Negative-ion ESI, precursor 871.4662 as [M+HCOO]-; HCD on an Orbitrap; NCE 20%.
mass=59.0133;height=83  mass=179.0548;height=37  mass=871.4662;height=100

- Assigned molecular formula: C43H70O15
- m/z 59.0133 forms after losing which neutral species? C42H68O15
- What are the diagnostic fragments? 59.0133 = acetate or sugar cross-ring ion
- Compound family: Steroidal glycosides
- What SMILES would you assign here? CC(=O)OC1C(OC2CCC34CC35CCC3(C)C(C6(C)CCC(C(C)(C)O)O6)C(O)CC3(C)C5CC(OC3OC(CO)C(O)C(O)C3O)C4C2(C)C)OCC(O)C1O
- What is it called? Astragaloside II
- Where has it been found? Astragalus mongholicus, Astragalus membranaceus, among others
